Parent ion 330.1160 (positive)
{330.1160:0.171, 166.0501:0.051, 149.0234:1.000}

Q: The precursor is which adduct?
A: [M+H]+
Q: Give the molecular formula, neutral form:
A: C18H19NO3S
Q: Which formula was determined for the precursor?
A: C18H20NO3S+
Q: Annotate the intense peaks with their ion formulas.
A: 166.0501 C8H8NO3+, 149.0234 C8H5O3+
Q: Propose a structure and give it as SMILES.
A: O=C(NCC1(c2ccsc2)CCCC1)c1ccc2c(c1)OCO2
Q: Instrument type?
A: Orbitrap ID-X
Q: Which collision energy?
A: 20% (normalized)
